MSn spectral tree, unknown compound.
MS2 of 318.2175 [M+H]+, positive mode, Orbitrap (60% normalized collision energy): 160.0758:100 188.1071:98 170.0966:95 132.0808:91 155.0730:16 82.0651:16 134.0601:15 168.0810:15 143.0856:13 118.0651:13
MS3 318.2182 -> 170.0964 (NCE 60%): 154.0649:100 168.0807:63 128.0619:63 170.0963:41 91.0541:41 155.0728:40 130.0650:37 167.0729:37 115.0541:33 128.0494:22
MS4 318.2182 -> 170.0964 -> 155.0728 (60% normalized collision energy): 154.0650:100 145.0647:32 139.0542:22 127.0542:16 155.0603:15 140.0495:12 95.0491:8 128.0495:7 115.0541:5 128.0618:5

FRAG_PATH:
C18H28N3O2+ -(C6H16N2O2)-> C12H12N+ -(CH3)-> C11H9N+
What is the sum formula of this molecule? C18H27N3O2. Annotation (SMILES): CN1CCOC(CNC(=O)c2ccccc2N2CCCCC2)C1.
